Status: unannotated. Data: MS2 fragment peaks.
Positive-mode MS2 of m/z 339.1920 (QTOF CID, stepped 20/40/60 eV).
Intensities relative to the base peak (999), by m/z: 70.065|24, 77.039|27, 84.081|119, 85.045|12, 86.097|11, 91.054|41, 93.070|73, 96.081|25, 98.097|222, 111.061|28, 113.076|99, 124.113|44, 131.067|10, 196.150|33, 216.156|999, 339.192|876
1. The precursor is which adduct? [M+H]+
2. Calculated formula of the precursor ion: C15H29F2N2O2S+
3. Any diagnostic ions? 84.081 = tetrahydropyridinium (piperidine type)
4. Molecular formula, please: C15H28F2N2O2S
5. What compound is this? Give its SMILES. C1CC(CN2CCC(N(C)S(=O)(=O)CC)CC2)CCC1(F)F
